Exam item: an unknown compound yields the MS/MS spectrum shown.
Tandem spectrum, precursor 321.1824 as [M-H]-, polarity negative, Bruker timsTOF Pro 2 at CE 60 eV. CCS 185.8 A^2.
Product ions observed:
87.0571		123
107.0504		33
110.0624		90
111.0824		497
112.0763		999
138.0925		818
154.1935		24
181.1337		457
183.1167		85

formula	C17H26N2O4
groups	carboxylic acid; amide; piperidine
smiles	CC(NC(=O)C1CCCC1)C(=O)N1CCC2(CC1)CC2C(=O)O
